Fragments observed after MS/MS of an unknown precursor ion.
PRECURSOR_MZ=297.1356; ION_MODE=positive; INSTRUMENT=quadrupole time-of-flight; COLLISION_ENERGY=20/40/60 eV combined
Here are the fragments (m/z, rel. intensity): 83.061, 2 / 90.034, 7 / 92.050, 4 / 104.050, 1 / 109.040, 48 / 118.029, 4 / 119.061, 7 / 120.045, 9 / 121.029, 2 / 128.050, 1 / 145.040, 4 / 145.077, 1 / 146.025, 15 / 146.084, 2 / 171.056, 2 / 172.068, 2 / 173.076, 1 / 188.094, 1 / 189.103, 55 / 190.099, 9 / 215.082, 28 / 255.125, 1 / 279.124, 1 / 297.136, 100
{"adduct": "[M+H]+", "formula": "C16H16N4O2", "smiles": "Cc1cc(C(=O)Nc2ccc(-c3nc(C)c(C)o3)cc2)[nH]n1"}
